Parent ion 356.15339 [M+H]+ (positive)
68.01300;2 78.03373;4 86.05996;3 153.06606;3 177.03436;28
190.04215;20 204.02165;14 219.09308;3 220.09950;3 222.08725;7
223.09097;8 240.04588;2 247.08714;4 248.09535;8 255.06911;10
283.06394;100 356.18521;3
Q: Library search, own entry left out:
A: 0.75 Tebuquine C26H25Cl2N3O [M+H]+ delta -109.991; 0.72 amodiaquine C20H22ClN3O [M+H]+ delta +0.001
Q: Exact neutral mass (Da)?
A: 355.1451
Q: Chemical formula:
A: C20H22ClN3O
Q: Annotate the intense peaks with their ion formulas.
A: 283.06394 C16H12ClN2O+; 255.06911 C15H12ClN2+; 247.08714 C16H11N2O+; 220.09950 C15H12N2+; 78.03373 C5H4N+
Q: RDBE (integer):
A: 11
Q: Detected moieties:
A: phenol; secondary amine; aniline nitrogen; benzene ring; pyridine; aryl chloride
Q: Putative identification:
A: N-tert-butyl isoquine
Q: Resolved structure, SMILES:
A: CC(C)(C)NCc1ccc(Nc2ccnc3cc(Cl)ccc23)cc1O
Q: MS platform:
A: Orbitrap ID-X
Q: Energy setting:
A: NCE 20/30/60 merged
